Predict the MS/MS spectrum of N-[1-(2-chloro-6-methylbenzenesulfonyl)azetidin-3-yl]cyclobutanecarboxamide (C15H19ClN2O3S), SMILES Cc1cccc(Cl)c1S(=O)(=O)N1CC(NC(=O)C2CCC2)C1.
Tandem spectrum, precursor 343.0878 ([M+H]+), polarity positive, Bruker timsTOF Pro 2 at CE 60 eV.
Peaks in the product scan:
30-100%: 125.0159 | 5-30%: 99.0000; 89.0393 | 0-5%: 96.0817
Collision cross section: 173.1
